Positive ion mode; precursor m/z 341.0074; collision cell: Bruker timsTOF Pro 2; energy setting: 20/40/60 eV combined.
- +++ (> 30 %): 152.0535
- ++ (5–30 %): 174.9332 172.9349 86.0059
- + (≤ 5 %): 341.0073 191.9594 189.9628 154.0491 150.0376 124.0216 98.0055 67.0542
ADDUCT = [M+H]+
FORMULA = C12H13BrN4OS
PRECURSOR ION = C12H14BrN4OS+
FRAGMENTS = 172.9349 C4H2BrN2O+; 152.0535 C8H10NS+; 124.0216 C6H6NS+; 86.0059 C3H4NS+
SMILES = O=C(NC1(c2nccs2)CCCC1)c1[nH]ncc1Br
NAME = 4-bromo-N-[1-(1,3-thiazol-2-yl)cyclopentyl]-1H-pyrazole-5-carboxamide
